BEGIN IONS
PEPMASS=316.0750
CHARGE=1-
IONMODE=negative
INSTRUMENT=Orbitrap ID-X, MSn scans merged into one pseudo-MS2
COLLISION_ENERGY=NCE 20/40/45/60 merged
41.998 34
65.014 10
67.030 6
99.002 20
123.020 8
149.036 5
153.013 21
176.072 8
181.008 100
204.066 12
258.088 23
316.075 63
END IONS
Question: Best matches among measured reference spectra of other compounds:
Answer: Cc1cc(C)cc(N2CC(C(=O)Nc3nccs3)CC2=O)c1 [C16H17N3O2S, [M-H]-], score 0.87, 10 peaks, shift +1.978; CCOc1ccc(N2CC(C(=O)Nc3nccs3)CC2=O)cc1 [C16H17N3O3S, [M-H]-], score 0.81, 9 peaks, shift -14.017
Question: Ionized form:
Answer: [M-H]-
Question: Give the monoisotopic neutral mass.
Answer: 317.0834
Question: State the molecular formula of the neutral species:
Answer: C15H15N3O3S
Question: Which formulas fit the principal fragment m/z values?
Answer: 204.066 C11H10NO3-; 181.008 C7H5N2O2S-; 176.072 C10H10NO2-; 153.013 C6H5N2OS-; 123.020 C5H3N2O2-; 99.002 C3H3N2S-; 41.998 CNO-
Question: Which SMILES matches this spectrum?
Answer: COc1ccccc1N1CC(C(=O)Nc2nccs2)CC1=O
Question: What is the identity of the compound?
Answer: 1-(2-methoxyphenyl)-5-oxo-N-(1,3-thiazol-2-yl)-3-pyrrolidinecarboxamide
